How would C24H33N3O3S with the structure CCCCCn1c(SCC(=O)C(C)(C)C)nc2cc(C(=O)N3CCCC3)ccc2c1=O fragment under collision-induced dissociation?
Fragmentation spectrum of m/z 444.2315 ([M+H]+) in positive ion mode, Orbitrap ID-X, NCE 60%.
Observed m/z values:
43.0178(25) C2H3O+, 57.0698(61) C4H9+, 81.0696(18) C6H9+, 113.0418(12) C6H9S+, 219.0224(12), 229.0970(11), 242.0925(39) C13H12N3O2+, 244.1081(16) C13H14N3O2+, 259.0536(49) C13H11N2O2S+, 276.0804(100) C13H14N3O2S+, 290.0959(34) C14H16N3O2S+, 374.1534(16) C19H24N3O3S+
